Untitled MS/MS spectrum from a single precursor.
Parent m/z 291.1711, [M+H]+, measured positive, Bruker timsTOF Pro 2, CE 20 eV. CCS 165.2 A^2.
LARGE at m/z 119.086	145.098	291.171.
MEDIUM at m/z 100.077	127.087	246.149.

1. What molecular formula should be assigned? C16H22N2O3
2. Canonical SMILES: Cc1cccc(C)c1CC(=O)N1CCCC(O)(C(N)=O)C1
